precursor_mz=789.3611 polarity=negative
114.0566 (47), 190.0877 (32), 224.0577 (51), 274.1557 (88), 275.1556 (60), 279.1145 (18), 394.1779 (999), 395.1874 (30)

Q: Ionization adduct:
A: [2M-H]-
Q: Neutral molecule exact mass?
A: 395.1845
Q: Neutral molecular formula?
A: C22H25N3O4
Q: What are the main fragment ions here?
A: 394.1779 C22H24N3O4-, 274.1557 C15H20N3O2-, 190.0877 C11H12NO2-
Q: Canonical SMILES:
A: O=C(NCc1ccc(OCC2CC2)nc1)C1CCCN1C(=O)c1ccccc1O
Q: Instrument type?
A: Bruker timsTOF Pro 2
Q: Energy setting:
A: stepped 20/40/60 eV
